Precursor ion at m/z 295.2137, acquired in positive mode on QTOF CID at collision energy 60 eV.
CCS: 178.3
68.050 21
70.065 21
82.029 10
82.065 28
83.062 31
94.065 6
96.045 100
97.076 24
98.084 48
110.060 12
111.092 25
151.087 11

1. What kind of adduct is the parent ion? [M+H]+
2. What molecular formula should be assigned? C15H26N4O2
3. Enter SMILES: Cc1cc(CN2CCN(CCC(=O)NC(C)C)CC2)on1
